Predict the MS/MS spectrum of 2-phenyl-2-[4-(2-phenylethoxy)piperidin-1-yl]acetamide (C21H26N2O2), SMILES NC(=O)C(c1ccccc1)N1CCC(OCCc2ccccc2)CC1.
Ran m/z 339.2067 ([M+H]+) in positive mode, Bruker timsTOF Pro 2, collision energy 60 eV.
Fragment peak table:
tall:
79.055 [C6H7+], 105.071 [C8H9+], 106.066 [C7H8N+]
medium:
77.040 [C6H5+], 91.055 [C7H7+], 103.055 [C8H7+], 131.086 [C10H11+], 134.061 [C8H8NO+], 172.113 [C12H14N+]
short:
84.082 [C5H10N+], 118.066 [C8H8N+]
Collision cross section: 179.0
